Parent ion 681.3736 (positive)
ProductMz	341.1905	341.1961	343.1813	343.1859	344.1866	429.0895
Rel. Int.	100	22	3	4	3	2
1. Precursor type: [2M+H]+
2. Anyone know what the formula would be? C17H28N2O3S
3. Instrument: Bruker timsTOF Pro 2
4. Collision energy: 20 eV
5. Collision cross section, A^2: 249.3
